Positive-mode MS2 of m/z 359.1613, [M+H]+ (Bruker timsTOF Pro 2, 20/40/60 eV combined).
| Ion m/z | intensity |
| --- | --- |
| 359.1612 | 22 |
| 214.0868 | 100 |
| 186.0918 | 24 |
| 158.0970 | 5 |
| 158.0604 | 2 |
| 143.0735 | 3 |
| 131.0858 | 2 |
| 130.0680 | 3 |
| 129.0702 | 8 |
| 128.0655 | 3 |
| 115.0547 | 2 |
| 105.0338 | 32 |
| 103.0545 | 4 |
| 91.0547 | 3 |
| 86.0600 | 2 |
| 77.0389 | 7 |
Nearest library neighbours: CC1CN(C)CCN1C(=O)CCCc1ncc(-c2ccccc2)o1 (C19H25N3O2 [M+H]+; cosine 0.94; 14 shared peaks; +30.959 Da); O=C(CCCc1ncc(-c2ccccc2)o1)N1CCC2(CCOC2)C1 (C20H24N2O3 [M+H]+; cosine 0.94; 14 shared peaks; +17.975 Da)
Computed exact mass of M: 358.1529
Based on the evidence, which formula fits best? C19H22N2O5
The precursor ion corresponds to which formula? C19H23N2O5+
Label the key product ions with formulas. 214.0868 C13H12NO2+, 186.0918 C12H12NO+, 158.0970 C11H12N+, 77.0389 C6H5+
Canonical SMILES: O=C(O)CC1CN(C(=O)CCCc2ncc(-c3ccccc3)o2)CCO1
